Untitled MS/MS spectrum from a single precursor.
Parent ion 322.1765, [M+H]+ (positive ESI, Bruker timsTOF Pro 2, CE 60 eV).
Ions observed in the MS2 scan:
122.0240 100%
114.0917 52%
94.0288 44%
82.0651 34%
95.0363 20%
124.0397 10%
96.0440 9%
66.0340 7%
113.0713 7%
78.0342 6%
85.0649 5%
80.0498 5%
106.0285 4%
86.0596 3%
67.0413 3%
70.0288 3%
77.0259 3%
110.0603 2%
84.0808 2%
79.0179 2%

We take [M+H]+, so the intact neutral weighs 322.1765 - 1.0073 = 321.1692 Da.
Accurate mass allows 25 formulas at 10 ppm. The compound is C16H23N3O4 (+1.1 ppm, 7 rings plus double bonds).
The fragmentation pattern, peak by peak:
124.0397 C6H6NO2+, loss of C10H18N2O2
122.0240 C6H4NO2+, loss of C10H20N2O2
114.0917 C6H12NO+, loss of C10H12N2O3
113.0713 C5H9N2O+, loss of C11H15NO3
96.0440 C5H6NO+, loss of C11H18N2O3
95.0363 C5H5NO+, loss of C11H19N2O3
94.0288 C5H4NO+, loss of C11H20N2O3
82.0651 C5H8N+, loss of C11H16N2O4
66.0340 C4H4N+, loss of C12H20N2O4
Annotation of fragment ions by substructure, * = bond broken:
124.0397 *Oc1ccc(C(*)=O)cn1
122.0240 *Oc1ccc(C(*)=O)cn1
114.0917 *N1CCCC1(*)COC
113.0713 *N1CCCC1(*)C(N)=O
The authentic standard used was 2-(methoxymethyl)-1-[6-(propan-2-yloxy)pyridine-3-carbonyl]pyrrolidine-2-carboxamide, C16H23N3O4, SMILES COCC1(C(N)=O)CCCN1C(=O)c1ccc(OC(C)C)nc1.
